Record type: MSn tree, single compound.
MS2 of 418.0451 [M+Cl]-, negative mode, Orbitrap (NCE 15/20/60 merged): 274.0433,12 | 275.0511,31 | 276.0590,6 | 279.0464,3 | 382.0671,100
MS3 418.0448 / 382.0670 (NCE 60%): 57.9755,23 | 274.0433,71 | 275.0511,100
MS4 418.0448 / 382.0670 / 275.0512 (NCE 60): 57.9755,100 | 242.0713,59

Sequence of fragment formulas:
C19H17ClN3O2S2-, minus ClH gives C19H16N3O2S2-, minus C3H7O2S gives C16H9N3S-
1. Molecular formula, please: C19H17N3O2S2
2. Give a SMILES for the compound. CC(C)S(=O)(=O)c1ccc2nccc(Nc3ccc4scnc4c3)c2c1
